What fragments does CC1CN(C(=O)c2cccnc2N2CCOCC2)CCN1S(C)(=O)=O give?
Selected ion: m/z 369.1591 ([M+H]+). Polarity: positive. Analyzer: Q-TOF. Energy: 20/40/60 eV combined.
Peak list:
# SMALL (0-5%)
78.034 [C5H4N+] 91.055 116.050 [C8H6N+] 119.061 [C7H7N2+] 135.056 [C7H7N2O+] 173.071 [C10H9N2O+]
# MEDIUM (5-30%)
92.050 [C6H6N+] 117.054 118.059 133.077 [C8H9N2+] 147.056 [C8H7N2O+] 163.085 [C9H11N2O+]
# LARGE (30-100%)
145.077 [C9H9N2+] 161.072 [C9H9N2O+] 191.082 [C10H11N2O2+] 369.159 [C16H25N4O4S+]
CCS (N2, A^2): 172.9
